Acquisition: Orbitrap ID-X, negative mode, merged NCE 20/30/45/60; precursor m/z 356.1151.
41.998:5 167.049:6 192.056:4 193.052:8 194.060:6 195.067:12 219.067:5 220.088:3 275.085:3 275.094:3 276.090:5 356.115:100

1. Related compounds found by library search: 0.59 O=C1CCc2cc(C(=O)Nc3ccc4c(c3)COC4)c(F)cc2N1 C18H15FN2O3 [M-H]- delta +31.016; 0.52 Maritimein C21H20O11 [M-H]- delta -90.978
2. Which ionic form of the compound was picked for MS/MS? [M-H]-
3. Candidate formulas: C12H16F5N5O2 (-0.1 ppm), C20H15N5O2 (-0.6 ppm), C11H17FN9O2P (-0.9 ppm), C10H21F2N7OS2 (+1.9 ppm), C15H23F4NS2 (+4.4 ppm); 35 CHNOPSFCl formulas within 5 ppm
4. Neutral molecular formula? C20H15N5O2
5. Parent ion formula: C20H14N5O2-
6. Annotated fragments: 219.067 C13H7N4-; 195.067 C11H7N4-; 194.060 C11H6N4-; 193.052 C11H5N4-; 167.049 C10H5N3-
7. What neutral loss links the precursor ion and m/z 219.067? C7H7NO2
8. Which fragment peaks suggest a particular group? 41.998 = cyanate
9. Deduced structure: C#CCNC(=O)c1cc(-c2cccnc2)nc2c1cnn2Cc1ccco1
